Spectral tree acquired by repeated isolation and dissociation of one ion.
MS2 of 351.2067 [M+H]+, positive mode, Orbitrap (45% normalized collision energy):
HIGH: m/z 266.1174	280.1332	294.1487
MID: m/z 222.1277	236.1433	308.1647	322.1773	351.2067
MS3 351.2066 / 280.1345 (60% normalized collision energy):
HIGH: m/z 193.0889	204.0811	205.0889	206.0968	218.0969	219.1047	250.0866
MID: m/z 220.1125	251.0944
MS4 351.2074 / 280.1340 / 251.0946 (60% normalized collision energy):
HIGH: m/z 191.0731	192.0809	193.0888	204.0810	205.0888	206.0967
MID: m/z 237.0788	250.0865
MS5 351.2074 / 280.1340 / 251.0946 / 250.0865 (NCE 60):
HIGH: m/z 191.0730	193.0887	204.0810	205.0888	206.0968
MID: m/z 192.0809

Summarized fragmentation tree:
C22H27N2O2+, minus C4H9N gives C18H18NO2+, minus C2H5 gives C16H13NO2+, minus H gives C16H12NO2+
What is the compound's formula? C22H26N2O2. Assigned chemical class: Eburnan-type alkaloids. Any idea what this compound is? vinpocetine. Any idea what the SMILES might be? C1CN2CCc3c4n(c5ccccc35)C(C(=O)OCC)=CC(CC)(C1)C42.
